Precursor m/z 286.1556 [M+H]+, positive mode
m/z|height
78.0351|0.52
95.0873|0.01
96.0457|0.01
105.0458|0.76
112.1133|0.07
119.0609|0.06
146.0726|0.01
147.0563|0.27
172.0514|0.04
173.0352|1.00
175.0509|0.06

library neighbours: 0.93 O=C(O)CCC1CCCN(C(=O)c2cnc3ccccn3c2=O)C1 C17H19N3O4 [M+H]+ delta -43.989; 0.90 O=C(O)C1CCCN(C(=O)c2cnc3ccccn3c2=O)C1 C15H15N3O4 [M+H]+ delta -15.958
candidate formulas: C16H19N3O2 (+2.1 ppm), C13H23ClF3N (+4.2 ppm), C8H23N5O4S (+4.4 ppm), C11H20ClN7 (+5.1 ppm); 21 CHNOPSFCl formulas within 10 ppm
formula: C16H19N3O2
fragments: 175.0509 C9H7N2O2+; 173.0352 C9H5N2O2+; 172.0514 C9H6N3O+; 147.0563 C8H7N2O+; 119.0609 C7H7N2+; 112.1133 C7H14N+; 78.0351 C5H4N+
smiles: CC1CCC(NC(=O)c2cnc3ccccn3c2=O)CC1
instrument: Bruker timsTOF Pro 2
collision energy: 40 eV
ccs: 174.9
